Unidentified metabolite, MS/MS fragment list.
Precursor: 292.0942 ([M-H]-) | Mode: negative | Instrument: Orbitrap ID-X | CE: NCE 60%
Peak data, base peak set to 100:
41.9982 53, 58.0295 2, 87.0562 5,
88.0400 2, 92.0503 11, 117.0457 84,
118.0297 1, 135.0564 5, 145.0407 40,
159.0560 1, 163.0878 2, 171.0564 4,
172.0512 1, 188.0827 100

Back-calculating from [M-H]-, 292.0942 + 1.0073 yields a neutral mass of 293.1015 Da.
Searched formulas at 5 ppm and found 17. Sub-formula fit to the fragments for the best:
C13H15N3O5 +1.0 ppm, 99%
C11H17F2N3O2S +1.8 ppm, 52%
C14H11N7O -3.5 ppm, 98%
C6H18ClF2N7S +4.7 ppm, 42%
Fragment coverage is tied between C13H15N3O5 and C14H11N7O; the assignment is C13H15N3O5 (+1.0 ppm, RDBE 8).
Breaking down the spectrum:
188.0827 C10H10N3O-, loss of C3H4O4
145.0407 C8H5N2O-, loss of C5H9NO4
117.0457 C7H5N2-, loss of C6H9NO5
92.0503 C6H6N-, loss of C7H8N2O5
41.9982 CNO-, loss of C12H14N2O4; cyanate
Which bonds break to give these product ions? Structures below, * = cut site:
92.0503 *Nc1ccccc1*
Origin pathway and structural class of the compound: Alkaloids / Anthranilic acid alkaloids / Anthranillic acid derivatives
Reported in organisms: Penicillium chrysogenum
The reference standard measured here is 3-[[1-(2-carbamoylanilino)-1-oxopropan-2-yl]amino]-3-oxopropanoic acid, C13H15N3O5, CC(NC(=O)CC(=O)O)C(=O)Nc1ccccc1C(N)=O.
